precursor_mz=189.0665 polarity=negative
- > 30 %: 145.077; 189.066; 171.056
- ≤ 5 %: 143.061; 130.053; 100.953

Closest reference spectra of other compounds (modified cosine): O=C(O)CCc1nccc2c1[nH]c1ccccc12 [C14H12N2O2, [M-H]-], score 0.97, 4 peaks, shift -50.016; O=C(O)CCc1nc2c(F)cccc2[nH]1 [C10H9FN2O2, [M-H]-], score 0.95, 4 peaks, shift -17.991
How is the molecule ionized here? [M-H]-
Possible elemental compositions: C5H11ClN6 (+2.1 ppm), C10H10N2O2 (-2.4 ppm), C5H10F4N2O (+4.5 ppm)
Formula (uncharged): C10H10N2O2
Label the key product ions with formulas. 171.056 C10H7N2O-; 145.077 C9H9N2-; 143.061 C9H7N2-
Superclass/class: Organoheterocyclic compounds / Benzimidazoles
Present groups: carboxylic acid; benzene ring; imidazole
SMILES: c1cccc2nc(CCC(=O)O)[nH]c12
Known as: Procodazole
Instrument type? Orbitrap ID-X
Energy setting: NCE 20%
